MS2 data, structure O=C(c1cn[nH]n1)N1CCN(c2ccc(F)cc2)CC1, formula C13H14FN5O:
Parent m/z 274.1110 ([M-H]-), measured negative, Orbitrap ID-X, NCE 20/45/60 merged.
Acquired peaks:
weak (≤ 5 %) | 41.0141 65.9980 134.0408 [C8H5FN-] 136.0565 [C8H7FN-] 179.0624 [C9H8FN2O-] 179.0991 [C10H12FN2-]
medium (5–30 %) | 41.9981 [CNO-] 66.0345 [C4H4N-] 110.0408 [C6H5FN-]
strong (> 30 %) | 274.1111 [C13H13FN5O-]
